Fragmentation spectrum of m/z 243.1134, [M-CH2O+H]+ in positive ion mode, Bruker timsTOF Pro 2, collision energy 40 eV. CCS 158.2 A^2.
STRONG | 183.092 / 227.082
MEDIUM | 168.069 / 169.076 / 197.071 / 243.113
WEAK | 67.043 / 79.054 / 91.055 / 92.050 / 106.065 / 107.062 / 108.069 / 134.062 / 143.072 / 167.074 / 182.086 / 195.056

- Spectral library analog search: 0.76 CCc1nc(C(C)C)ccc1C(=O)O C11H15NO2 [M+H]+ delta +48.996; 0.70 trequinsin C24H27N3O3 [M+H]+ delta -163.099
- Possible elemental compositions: C15H16N2O3 (+2.2 ppm), C13H21O4P (-3.9 ppm), C15H19ClF2 (+8.6 ppm); 27 CHNOPSFCl formulas within 10 ppm
- Write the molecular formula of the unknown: C15H16N2O3
- Can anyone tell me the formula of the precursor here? C14H15N2O2+
- Top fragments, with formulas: 227.082 C13H11N2O2+; 197.071 C12H9N2O+; 183.092 C12H11N2+; 169.076 C11H9N2+; 168.069 C11H8N2+; 106.065 C7H8N+
- Loss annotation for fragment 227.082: CH4
- Which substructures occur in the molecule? urea; benzene ring; furan
- Candidate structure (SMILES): O=C(NCc1ccoc1)NC1CCOc2ccccc21
